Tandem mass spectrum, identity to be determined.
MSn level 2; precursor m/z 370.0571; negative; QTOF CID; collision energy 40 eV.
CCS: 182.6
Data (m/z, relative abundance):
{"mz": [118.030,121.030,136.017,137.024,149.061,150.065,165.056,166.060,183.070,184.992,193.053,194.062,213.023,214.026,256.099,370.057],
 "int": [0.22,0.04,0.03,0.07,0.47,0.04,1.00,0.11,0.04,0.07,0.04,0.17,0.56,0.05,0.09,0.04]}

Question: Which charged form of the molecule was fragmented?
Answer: [M-H]-
Question: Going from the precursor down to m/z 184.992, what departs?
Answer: C9H9F2NO
Question: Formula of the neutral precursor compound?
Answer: C16H15F2NO5S
Question: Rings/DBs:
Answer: 9
Question: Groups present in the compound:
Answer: ester; aniline nitrogen; sulfonamide; benzene ring
Question: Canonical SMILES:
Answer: c1(NS(=O)(=O)c2ccc(C(=O)OCC)cc2)ccccc1OC(F)F
